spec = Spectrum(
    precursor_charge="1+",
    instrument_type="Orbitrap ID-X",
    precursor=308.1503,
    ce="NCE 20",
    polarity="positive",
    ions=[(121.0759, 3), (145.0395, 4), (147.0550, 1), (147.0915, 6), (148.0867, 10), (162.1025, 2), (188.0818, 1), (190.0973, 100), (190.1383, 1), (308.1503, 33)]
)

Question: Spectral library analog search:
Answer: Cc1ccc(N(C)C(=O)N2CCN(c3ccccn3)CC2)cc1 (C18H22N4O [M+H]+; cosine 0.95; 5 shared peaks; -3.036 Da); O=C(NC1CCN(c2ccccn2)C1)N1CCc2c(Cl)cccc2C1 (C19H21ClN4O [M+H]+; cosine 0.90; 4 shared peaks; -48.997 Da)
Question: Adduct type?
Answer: [M+H]+
Question: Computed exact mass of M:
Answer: 307.1433
Question: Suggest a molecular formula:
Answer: C17H17N5O
Question: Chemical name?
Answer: 1-(3-PHENYL-1,2,4-OXADIAZOL-5-YL)-4-(PYRIDIN-2-YL)PIPERAZINE
Question: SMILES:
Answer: c1ccc(-c2noc(N3CCN(c4ccccn4)CC3)n2)cc1
